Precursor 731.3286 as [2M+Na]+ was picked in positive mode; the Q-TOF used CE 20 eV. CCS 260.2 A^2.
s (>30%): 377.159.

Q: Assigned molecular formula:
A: C19H22N4O3
Q: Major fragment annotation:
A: 377.159 C19H22N4NaO3+
